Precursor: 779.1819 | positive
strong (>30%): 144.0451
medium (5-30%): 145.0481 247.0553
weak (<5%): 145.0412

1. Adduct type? [2M+H]+
2. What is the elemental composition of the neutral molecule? C18H19N3O3S2
3. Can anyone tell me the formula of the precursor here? C36H39N6O6S4+
4. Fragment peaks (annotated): 144.0451 C9H6NO+
5. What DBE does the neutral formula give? 11
6. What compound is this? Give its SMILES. Cc1ccc(S(=O)(=O)N2CCN(C(=O)c3c[nH]c4ccccc34)CC2)s1
7. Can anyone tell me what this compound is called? 3-{4-[(5-methylthiophen-2-yl)sulfonyl]piperazine-1-carbonyl}-1H-indole
8. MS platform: Bruker timsTOF Pro 2
9. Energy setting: 60 eV
10. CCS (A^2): 274.2
